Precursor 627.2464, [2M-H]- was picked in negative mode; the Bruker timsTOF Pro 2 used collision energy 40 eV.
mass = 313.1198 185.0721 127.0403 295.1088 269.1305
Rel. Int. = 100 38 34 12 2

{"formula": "C17H18N2O4", "fragments": "313.1198 C17H17N2O4-; 295.1088 C17H15N2O3-; 185.0721 C11H9N2O-; 127.0403 C6H7O3-", "groups": "carboxylic acid; amide; benzene ring; pyridine", "smiles": "CC(C)(CC(=O)Nc1cccc(Oc2ccncc2)c1)C(=O)O"}
